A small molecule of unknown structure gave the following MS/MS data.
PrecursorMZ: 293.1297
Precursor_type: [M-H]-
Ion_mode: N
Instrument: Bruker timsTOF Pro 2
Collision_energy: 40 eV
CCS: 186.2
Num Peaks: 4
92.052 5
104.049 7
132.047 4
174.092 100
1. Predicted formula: C18H18N2O2
2. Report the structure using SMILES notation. O=C(NC(C(=O)Nc1ccccc1)c1ccccc1)C1CC1
